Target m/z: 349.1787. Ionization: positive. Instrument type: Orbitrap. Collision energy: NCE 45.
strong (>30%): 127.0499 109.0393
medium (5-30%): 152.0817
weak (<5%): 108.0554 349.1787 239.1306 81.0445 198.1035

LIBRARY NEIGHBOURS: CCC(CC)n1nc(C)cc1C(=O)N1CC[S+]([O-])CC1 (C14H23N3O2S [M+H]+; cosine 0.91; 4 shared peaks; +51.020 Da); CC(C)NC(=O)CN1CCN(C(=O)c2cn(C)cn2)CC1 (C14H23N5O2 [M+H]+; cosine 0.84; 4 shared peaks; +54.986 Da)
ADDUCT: [M+H]+
CANDIDATE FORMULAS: C18H33ClS2 (+0.6 ppm), C16H21FN6O2 (+1.2 ppm), C10H27Cl2FN8 (-1.6 ppm), C14H26FN4O3P (-3.5 ppm); 24 CHNOPSFCl formulas within 5 ppm
FORMULA: C16H21FN6O2
PRECURSOR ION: C16H22FN6O2+
FRAGMENTS: 152.0817 C7H10N3O+; 109.0393 C5H5N2O+
GROUPS: amide; piperazine; imidazole; pyrimidine; aryl fluoride
SMILES: CC(C)c1nc(N2CCN(C(=O)c3cn(C)cn3)CC2)[nH]c(=O)c1F
